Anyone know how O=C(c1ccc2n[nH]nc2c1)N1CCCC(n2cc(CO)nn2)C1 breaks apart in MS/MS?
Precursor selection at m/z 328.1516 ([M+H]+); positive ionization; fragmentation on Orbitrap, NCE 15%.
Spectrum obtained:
(84.0804 16)
(137.1069 5)
(146.0345 40)
(201.1018 5)
(213.0770 2)
(229.1082 100)
(282.1349 12)
(310.1411 5)
(328.1514 9)
